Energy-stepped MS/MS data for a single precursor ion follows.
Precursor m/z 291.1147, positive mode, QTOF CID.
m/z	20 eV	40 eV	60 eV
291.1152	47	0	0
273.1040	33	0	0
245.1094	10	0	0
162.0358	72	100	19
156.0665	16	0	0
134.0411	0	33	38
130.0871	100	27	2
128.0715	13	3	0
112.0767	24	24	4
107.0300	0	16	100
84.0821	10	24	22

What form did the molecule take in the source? [M+H]+. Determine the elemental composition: C15H15FN2O3. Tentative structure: O=C(O)C1CCCN(C(=O)c2cc3c(F)cccc3[nH]2)C1.
